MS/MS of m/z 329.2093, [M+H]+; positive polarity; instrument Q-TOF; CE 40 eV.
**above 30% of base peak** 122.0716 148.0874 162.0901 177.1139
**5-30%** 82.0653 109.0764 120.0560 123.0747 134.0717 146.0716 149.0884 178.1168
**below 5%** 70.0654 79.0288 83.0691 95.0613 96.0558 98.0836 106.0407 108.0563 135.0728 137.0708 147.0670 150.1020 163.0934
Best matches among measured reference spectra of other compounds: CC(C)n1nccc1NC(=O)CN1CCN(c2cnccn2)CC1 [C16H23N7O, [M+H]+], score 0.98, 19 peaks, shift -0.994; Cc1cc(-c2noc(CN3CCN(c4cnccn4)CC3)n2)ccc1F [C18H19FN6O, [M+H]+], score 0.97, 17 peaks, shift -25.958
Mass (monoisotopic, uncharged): 328.2012
Anyone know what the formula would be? C17H24N6O
Predicted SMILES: C1CN(c2cnccn2)CCN1CC1CCOC1c1ccnn1C
